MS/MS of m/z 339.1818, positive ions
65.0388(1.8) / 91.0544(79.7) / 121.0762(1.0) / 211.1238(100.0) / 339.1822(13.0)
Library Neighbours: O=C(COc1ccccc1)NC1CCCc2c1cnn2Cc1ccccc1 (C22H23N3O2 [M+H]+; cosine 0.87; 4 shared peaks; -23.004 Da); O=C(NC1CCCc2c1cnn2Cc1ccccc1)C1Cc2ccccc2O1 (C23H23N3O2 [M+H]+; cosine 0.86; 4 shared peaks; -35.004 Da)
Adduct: [M+H]+
Neutral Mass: 338.1743
Formula: C19H22N4O2
Smiles: O=C1CCC(C(=O)NC2CCCc3c2cnn3Cc2ccccc2)N1
Instrument: Bruker timsTOF Pro 2
Collision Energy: 20/40/60 eV combined
Ccs: 187.9
